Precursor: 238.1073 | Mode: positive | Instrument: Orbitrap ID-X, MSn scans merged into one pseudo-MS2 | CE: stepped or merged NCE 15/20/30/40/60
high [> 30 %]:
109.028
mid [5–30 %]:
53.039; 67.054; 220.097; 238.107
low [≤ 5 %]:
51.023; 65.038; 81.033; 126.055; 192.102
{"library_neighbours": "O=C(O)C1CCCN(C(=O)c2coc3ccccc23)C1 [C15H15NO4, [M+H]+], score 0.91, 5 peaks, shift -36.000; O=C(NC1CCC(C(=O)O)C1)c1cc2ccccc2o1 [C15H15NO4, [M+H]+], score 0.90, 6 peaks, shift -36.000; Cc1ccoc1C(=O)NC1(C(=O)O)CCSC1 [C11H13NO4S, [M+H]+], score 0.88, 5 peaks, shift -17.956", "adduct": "[M+H]+", "formula": "C12H15NO4", "neutral_losses": "H2O (water) to 220.097", "groups": "carboxylic acid; amide; furan", "smiles": "Cc1ccoc1C(=O)NC1CCC(C(=O)O)C1"}
